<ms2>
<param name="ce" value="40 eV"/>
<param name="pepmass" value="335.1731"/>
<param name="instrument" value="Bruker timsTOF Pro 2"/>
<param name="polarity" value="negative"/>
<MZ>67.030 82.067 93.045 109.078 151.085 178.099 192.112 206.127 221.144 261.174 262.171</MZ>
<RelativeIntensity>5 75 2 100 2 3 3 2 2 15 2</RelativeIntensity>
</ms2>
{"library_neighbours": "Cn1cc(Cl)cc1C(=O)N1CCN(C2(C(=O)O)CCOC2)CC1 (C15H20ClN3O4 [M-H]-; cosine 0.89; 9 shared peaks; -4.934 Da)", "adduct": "[M-H]-", "formula": "C16H24N4O4", "name": "3-{4-[1-(propan-2-yl)-1H-pyrazole-3-carbonyl]piperazin-1-yl}oxolane-3-carboxylic acid", "smiles": "CC(C)n1ccc(C(=O)N2CCN(C3(C(=O)O)CCOC3)CC2)n1"}
